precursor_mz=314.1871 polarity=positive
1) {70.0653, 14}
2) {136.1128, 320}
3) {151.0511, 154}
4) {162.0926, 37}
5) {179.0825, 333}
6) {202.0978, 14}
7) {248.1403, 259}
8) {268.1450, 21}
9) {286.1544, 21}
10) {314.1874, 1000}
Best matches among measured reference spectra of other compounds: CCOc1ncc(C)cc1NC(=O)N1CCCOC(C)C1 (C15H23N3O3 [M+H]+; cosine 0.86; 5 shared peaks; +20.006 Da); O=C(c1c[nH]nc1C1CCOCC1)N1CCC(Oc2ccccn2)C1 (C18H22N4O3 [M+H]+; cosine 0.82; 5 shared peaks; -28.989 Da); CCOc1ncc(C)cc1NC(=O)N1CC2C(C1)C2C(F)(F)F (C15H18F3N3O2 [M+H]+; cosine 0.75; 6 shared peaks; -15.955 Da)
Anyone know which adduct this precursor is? [M+H]+
Neutral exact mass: 313.1790
Formulas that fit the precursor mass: C18H23N3O2 (+2.5 ppm), C8H24FN9OS (-3.3 ppm), C11H20FN9O (+7.5 ppm); 25 CHNOPSFCl formulas within 10 ppm
What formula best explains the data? C18H23N3O2
What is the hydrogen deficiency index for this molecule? 9
functional_groups: urea; pyridine; pyrrolidine
Canonical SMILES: C(=O)(Nc1cc(C)cnc1OCC)N1CC2C3C=CC(C3)C2C1
Molecule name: (2R,6S)-N-(2-ethoxy-5-methylpyridin-3-yl)-4-azatricyclo[5.2.1.0,2,6]dec-8-ene-4-carboxamide
Which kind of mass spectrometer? Bruker timsTOF Pro 2
CE: 20 eV
Collision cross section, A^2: 181.2
